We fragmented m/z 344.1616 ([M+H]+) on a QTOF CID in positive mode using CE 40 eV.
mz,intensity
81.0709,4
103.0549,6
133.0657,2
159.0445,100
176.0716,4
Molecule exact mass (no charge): 343.1532. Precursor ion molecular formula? C18H22N3O4+. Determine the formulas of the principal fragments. 176.0716 C10H10NO2+; 159.0445 C10H7O2+; 103.0549 C8H7+; 81.0709 C6H9+. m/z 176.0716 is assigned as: C10H10NO2+. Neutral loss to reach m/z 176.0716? C8H12N2O2. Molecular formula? C18H21N3O4. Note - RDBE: 10. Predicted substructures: amide, imide, urea, benzene ring, furan. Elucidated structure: Cc1cccc2cc(C(=O)NC3CCC(C(=O)NC(N)=O)CC3)oc12. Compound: N-{4-[(carbamoylamino)carbonyl]cyclohexyl}-7-methyl-1-benzofuran-2-carboxamide.
